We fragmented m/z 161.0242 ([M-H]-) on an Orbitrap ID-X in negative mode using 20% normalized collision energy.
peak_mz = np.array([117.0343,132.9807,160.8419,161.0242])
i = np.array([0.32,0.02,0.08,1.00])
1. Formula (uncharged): C9H6O3
2. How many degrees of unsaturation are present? 7
3. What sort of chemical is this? Phenylpropanoids and polyketides > Coumarins and derivatives > Hydroxycoumarins
4. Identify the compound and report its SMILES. Oc1cc(=O)oc2ccccc12
5. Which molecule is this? 4-Hydroxycoumarin
